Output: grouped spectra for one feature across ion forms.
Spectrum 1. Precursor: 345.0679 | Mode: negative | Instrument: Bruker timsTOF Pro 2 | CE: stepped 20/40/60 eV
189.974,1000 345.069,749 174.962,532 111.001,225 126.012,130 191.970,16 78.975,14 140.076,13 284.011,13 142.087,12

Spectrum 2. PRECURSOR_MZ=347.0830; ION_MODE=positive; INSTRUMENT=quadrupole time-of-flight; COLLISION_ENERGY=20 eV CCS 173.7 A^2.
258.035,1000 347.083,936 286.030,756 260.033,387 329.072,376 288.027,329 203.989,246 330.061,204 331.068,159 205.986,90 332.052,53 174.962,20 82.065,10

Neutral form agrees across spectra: 346.0752 from 345.0679 as [M-H]-, 346.0757 from 347.0830 as [M+H]+.
Q: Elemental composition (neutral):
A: C14H19ClN2O4S
Q: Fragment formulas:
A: from the [M+H]+ precursor, 329.072 C14H18ClN2O3S+; 286.030 C12H13ClNO3S+; 258.035 C11H13ClNO2S+; 203.989 C7H7ClNO2S+
Q: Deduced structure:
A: c1cc(Cl)ccc1S(=O)(=O)N1CCC(C(=O)NCCO)CC1
